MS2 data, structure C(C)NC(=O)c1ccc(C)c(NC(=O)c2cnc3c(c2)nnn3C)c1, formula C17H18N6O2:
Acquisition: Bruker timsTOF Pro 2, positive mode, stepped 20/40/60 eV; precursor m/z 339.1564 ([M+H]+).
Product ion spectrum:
**> 30 %** 133.0423, 193.0777, 294.1000
**5–30 %** 89.0102, 101.0842, 184.0891, 224.0746, 244.1199, 311.1577
